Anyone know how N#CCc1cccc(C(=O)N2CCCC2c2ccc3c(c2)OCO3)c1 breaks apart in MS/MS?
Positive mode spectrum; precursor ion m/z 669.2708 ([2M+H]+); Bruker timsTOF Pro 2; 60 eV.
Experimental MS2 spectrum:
Dominant, >30%:
144.0452 [C9H6NO+]	175.0763 [C11H11O2+]
Intermediate, 5-30%:
117.0711 [C9H9+]	213.1026 [C13H13N2O+]	145.0657 [C10H9O+]
